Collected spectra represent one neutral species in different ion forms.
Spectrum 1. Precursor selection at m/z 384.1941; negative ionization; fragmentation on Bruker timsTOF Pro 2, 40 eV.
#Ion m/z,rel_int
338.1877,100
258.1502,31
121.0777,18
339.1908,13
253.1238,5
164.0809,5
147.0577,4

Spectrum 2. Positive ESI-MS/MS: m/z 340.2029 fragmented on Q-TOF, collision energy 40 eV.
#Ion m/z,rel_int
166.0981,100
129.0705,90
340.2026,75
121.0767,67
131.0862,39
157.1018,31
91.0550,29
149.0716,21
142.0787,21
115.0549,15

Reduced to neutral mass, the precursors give 339.1959 from 384.1941 as [M+HCOO]-, 339.1956 from 340.2029 as [M+H]+.
formula	C20H25N3O2
fragments	from the [M+H]+ precursor, 166.0981 C8H12N3O+; 157.1018 C12H13+; 131.0862 C10H11+; 129.0705 C10H9+; 121.0767 C7H9N2+
smiles	O=C(NC(CC1CCOC1)c1ccccc1)C1CCn2cncc2C1
